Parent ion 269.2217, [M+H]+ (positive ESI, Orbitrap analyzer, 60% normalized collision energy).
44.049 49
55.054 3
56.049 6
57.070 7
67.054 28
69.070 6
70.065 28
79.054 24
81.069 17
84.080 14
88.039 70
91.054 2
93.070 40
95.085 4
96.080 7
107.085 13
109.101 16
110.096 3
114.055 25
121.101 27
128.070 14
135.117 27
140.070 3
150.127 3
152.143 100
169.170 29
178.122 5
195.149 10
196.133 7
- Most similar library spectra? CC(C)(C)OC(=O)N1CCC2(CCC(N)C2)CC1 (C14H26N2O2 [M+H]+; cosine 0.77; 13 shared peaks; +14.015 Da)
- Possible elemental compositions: C15H28N2O2 (-2.4 ppm), C8H25FN8O (+3.3 ppm)
- Formula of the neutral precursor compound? C15H28N2O2
- NEUTRAL_LOSSES: C5H8O2 (a Boc group, as isobutene + CO2) to 169.170
- Compute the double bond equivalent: 3
- Molecular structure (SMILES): CC(C)(C)OC(=O)N1CCCC2(CCCC(N)C2)C1
